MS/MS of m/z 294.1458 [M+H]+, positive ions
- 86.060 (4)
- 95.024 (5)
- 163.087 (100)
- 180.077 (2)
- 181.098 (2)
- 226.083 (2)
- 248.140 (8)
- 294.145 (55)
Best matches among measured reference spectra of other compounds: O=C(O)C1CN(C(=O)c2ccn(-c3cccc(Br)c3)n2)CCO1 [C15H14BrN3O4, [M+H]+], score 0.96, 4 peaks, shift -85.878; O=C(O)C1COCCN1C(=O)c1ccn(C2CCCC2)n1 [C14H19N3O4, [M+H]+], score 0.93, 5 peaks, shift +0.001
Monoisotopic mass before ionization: 293.1376
So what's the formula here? C14H19N3O4
Predicted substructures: carboxylic acid; amide; morpholine; pyrazole
What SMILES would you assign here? C1CCC(n2ccc(C(=O)N3CCOC(C(=O)O)C3)n2)C1
Instrument: Bruker timsTOF Pro 2
Which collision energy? 20 eV
CCS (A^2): 166.3
